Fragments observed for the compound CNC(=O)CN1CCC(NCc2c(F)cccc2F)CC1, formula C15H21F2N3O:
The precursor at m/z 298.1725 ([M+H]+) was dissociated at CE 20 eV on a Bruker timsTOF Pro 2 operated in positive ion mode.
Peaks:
96.081 24 C6H10N+
101.071 10 C4H9N2O+
124.076 3 C7H10NO+
155.119 92 C8H15N2O+
239.137 4 C13H17F2N2+
298.174 100 C15H22F2N3O+
Collision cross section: 164.8
